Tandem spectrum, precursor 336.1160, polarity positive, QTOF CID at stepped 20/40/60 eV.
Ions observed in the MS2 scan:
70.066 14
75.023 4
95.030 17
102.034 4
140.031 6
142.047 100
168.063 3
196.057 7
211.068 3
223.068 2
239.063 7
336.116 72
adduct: [M+H]+
formula: C16H15F2N3O3
smiles: O=C1C(N2C(=O)C3CCCN3C2=O)CCN1c1c(F)cccc1F
